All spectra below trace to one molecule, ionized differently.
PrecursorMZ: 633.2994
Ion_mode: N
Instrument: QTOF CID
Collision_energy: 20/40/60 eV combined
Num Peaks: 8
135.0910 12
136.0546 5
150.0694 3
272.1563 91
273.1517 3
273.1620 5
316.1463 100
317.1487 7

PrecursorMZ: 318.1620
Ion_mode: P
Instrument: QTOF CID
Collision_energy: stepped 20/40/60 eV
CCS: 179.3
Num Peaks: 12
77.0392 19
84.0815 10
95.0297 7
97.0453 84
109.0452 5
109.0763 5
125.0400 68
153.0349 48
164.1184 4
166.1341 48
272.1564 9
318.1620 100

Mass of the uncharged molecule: 317.1533 from 633.2994 as [2M-H]-, 317.1547 from 318.1620 as [M+H]+.
{"formula": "C17H20FN3O2", "fragments": "from the [2M-H]- precursor, 316.1463 C17H19FN3O2-; 272.1563 C16H19FN3-; 135.0910 C8H11N2-", "smiles": "Cn1nccc1C1CCN(C(C(=O)O)c2ccc(F)cc2)CC1"}
